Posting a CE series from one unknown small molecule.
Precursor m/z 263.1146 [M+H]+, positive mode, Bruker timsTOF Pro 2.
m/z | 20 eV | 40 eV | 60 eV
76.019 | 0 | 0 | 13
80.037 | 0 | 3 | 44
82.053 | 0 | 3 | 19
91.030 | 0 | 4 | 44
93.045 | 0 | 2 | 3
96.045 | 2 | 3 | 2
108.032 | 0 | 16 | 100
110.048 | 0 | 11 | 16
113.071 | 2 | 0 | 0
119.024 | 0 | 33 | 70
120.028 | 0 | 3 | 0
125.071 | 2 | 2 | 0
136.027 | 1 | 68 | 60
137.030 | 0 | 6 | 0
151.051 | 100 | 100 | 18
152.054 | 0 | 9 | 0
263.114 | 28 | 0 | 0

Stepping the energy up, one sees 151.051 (C7H7N2O2+) lose its lead to 108.032 (C5H4N2O+).
{"fragments": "151.051 C7H7N2O2+; 136.027 C6H4N2O2+; 119.024 C6H3N2O+; 110.048 C5H6N2O+; 108.032 C5H4N2O+; 91.030 C5H3N2+; 82.053 C4H6N2+; 80.037 C4H4N2+", "formula": "C12H14N4O3", "smiles": "N(C(=O)NCc1cc(C)no1)c1ccc(OC)nc1"}
